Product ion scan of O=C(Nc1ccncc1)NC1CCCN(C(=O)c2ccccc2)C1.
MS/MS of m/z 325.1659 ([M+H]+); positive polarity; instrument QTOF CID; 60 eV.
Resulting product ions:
s (over 30%): 105.0339 121.0402
m (5 to 30%): 77.0390 93.0449 95.0606
w (up to 5%): 78.0344
